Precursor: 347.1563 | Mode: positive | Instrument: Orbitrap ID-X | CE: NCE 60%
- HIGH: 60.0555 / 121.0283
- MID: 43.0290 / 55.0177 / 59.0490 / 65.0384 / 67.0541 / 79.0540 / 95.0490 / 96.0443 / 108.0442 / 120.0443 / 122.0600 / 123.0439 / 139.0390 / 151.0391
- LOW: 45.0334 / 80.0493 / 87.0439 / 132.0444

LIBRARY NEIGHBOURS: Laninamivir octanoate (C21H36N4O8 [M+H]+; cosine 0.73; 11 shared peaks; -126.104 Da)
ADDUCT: [M+H]+
FORMULA: C13H22N4O7
PRECURSOR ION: C13H23N4O7+
CLASS: Carboxylic acids and derivatives / Carboxylic acid derivatives
NAME: Laninamivir
SMILES: COC(C(O)CO)C1OC(C(=O)O)=CC(N=C(N)N)C1NC(C)=O
